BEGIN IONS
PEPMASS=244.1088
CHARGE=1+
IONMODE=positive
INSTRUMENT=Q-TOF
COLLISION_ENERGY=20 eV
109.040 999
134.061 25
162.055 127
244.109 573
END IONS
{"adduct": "[M+H]+", "candidate_formulas": "C13H13N3O2 (+3.1 ppm), C12H18ClNO2 (-4.5 ppm), C7H15F2N3O4 (-6.3 ppm), C5H18ClN7S (-7.3 ppm), C8H19FNO4P (-8.4 ppm); 14 CHNOPSFCl formulas within 10 ppm", "formula": "C13H13N3O2", "name": "2-(1-methyl-1H-pyrazole-4-carbonyl)-2,3-dihydro-1H-isoindol-5-ol", "smiles": "Cn1cc(C(=O)N2Cc3ccc(O)cc3C2)cn1"}
